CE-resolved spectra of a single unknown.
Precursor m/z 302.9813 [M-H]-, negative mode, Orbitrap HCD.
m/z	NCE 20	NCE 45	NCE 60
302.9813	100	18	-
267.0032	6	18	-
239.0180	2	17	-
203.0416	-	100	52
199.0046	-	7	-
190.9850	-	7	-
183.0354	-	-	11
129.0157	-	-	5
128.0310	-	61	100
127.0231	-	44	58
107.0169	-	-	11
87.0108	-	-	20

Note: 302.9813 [C11H6ClF2N2O2S-] is the top peak at low CE, replaced by 128.0310 [C6H4F2N-] once the energy is high.
- Which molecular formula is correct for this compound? C11H7ClF2N2O2S
- Putative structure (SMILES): O=S(=O)(Nc1ccc(F)c(F)c1)c1cccnc1Cl
